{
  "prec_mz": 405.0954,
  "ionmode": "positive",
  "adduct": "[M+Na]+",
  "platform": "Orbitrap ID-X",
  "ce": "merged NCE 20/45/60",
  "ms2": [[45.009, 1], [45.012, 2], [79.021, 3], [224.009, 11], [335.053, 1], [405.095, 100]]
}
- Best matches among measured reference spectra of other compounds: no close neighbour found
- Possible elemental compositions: C9H16ClF5N8O (+1.6 ppm), C21H18O7 (+2.4 ppm), C16H19ClF4N2O2 (-2.5 ppm), C13H22N2O9S (+4.1 ppm), C15H19FN6OS2 (+4.2 ppm); 78 CHNOPSFCl formulas within 5 ppm
- What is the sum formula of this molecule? C21H18O7
- For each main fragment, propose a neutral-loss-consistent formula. 224.009 C11H5NaO4+
- Compound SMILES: CC1=CC(CC2(C)OC2COc2c3occc3cc3ccc(=O)oc23)OC1=O
- Molecule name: 2',3'-Epoxyindicolactone
